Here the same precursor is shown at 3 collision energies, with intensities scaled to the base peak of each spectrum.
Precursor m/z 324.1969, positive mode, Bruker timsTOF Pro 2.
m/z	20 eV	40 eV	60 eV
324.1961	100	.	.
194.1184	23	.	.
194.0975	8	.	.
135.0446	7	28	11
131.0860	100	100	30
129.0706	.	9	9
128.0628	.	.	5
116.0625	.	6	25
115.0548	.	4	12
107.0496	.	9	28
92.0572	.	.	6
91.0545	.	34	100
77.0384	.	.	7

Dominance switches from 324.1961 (C21H26NO2+) to 91.0545 (C7H7+) across the collision energy range.
What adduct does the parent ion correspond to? [M+H]+. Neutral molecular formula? C21H25NO2. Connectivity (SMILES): CCCN(Cc1ccc(C(=O)O)cc1)C1CCc2ccccc2C1.
